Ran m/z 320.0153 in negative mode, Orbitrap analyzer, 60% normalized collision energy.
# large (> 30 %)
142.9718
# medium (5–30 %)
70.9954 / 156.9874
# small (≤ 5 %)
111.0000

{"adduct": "[M-H]-", "formula": "C15H12ClNO3S", "smiles": "O=C(CSc1ccc(Cl)cc1)Nc1ccc2c(c1)OCO2"}
